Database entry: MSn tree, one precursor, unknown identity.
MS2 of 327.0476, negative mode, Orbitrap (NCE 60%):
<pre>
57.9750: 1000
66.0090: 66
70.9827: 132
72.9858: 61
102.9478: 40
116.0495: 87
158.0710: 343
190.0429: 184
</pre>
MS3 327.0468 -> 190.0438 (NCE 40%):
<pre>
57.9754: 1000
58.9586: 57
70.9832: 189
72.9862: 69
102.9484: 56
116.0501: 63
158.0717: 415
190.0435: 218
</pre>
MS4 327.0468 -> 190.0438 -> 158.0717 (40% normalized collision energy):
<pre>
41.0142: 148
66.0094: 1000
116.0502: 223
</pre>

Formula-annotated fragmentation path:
C16H12ClN4S- -(C7H4ClN)-> C9H8N3S- -(S)-> C9H8N3-
In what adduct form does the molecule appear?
[M-H]-
Deduce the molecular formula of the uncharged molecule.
C16H13ClN4S
Proposed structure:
c1(Cc2nnc3n2NC(c2ccccc2Cl)S3)ccccc1
